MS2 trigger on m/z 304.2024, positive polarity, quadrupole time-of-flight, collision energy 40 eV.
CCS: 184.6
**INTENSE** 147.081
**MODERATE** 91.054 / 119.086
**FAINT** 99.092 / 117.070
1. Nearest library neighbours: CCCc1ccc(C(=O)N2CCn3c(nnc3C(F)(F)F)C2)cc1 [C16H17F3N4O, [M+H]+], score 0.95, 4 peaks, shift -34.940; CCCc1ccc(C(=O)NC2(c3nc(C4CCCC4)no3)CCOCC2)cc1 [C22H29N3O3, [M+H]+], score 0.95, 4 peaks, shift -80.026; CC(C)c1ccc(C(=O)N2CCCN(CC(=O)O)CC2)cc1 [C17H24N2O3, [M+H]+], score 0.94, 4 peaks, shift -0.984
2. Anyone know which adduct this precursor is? [M+H]+
3. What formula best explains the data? C17H25N3O2
4. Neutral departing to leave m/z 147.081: C7H15N3O
5. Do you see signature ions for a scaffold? 91.054 = benzyl/tropylium
6. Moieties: amide; tertiary amine; benzene ring; piperazine
7. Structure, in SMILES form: CCCc1ccc(C(=O)N2CCN(CC(=O)NC)CC2)cc1
